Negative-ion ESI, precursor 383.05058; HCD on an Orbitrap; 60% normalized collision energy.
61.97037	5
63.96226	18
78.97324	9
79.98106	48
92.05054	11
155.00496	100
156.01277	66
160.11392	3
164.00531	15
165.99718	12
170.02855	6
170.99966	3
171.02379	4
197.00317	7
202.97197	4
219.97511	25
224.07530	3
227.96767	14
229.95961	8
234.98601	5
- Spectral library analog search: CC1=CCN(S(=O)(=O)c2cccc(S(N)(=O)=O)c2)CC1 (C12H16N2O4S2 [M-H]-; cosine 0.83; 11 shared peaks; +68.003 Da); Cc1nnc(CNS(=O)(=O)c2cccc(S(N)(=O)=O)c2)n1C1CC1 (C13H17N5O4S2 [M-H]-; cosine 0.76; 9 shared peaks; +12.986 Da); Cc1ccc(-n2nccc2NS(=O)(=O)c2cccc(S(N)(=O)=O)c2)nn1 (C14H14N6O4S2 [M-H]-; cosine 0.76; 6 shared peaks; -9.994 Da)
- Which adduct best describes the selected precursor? [M+Cl]-
- Possible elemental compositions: C13H20N2O5S2 (-0.5 ppm), C14H10F6N4 (+0.6 ppm), C11H12ClF3N8 (-4.0 ppm), C13H14F6O4 (+4.5 ppm); 55 CHNOPSFCl formulas within 5 ppm
- Deduce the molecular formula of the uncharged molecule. C13H20N2O5S2
- For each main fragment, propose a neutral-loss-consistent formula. 219.97511 C6H6NO4S2-; 165.99718 C7H4NO2S-; 156.01277 C6H6NO2S-; 79.98106 H2NO2S-; 63.96226 O2S-
- SMILES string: COC1CC(NS(=O)(=O)c2cccc(S(N)(=O)=O)c2)C1(C)C
